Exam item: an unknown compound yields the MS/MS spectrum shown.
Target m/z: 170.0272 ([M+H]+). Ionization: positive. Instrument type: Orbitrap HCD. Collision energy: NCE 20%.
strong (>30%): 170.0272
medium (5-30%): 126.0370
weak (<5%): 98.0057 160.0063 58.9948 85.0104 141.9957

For [M+H]+ the neutral molecule weighs 170.0272 - 1.0073 = 169.0199.
At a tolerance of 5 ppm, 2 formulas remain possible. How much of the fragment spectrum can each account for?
C5HF2N5 -0.5 ppm, 0%
C7H7NO2S +1.0 ppm, 91%
C5HF2N5 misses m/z 126.0370; C7H7NO2S gets it as C6H8NS+.
Top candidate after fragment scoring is C7H7NO2S at +1.0 ppm with RDBE 5.
Main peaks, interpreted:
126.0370 C6H8NS+, loss of carbon dioxide (CO2)
98.0057 C4H4NS+, loss of C3H4O2
Fragment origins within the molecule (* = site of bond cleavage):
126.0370 *c1cnc(C2CC2)s1
Record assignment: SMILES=O=C(O)c1cnc(C2CC2)s1; formula=C7H7NO2S
